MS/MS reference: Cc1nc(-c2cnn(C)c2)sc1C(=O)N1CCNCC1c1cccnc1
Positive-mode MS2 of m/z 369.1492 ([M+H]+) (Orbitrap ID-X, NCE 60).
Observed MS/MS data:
low (below 5%) | 44.979 80.049 [C5H6N+] 108.055 125.016 [C5H5N2S+] 134.071 [C7H8N3+]
mid (5-30%) | 106.065 [C7H8N+]
high (above 30% of base peak) | 70.995 137.016 [C6H5N2S+] 178.043 [C8H8N3S+] 206.038 [C9H8N3OS+]
